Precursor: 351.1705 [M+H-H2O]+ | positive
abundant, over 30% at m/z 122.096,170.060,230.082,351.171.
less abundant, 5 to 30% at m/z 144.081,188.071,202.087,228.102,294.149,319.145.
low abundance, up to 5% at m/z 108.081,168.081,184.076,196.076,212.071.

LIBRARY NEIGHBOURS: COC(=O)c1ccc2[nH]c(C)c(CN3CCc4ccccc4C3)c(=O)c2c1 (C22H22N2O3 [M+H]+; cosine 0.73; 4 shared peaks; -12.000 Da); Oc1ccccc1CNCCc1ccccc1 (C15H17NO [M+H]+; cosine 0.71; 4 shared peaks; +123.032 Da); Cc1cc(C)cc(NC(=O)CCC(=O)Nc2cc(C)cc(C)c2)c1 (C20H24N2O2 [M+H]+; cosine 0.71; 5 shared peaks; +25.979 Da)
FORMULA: C21H24N2O4
RDBE: 11
CLASS: Organoheterocyclic compounds / Indolizidines
SMILES: COC(=O)C1=COC(C)C2CN3CCC4(C(=O)Nc5ccccc54)C3CC12
NAME: Uncarine A
INSTRUMENT: Orbitrap ID-X
COLLISION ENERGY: 30% (normalized)
